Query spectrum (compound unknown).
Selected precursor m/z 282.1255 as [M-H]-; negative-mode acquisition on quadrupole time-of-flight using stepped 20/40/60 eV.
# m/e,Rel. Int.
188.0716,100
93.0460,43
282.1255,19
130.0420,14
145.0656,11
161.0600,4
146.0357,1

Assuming [M-H]-, subtracting the adduct gives 282.1255 + 1.0073 = 283.1328 Da for the neutral.
Accurate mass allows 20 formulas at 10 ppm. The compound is C16H17N3O2 (+2.5 ppm, 10 rings plus double bonds).
Candidate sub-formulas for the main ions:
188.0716 C11H10NO2-, loss of C5H6N2
161.0600 C10H9O2-, loss of C6H7N3
145.0656 C10H9O-, loss of C6H7N3O
93.0460 C5H5N2-, loss of C11H11NO2
Explained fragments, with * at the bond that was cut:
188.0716 *NC(=O)c1coc2ccc(CC)cc12
161.0600 *Cc1ccc2occ(C(*)=O)c2c1
145.0656 *c1coc2ccc(CC)cc12
93.0460 *C(C)c1cc[nH]n1
Answer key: 5-ethyl-N-[1-(1H-pyrazol-3-yl)ethyl]-1-benzofuran-3-carboxamide (C16H17N3O2); SMILES CCc1ccc2occ(C(=O)NC(C)c3cc[nH]n3)c2c1
Isomeric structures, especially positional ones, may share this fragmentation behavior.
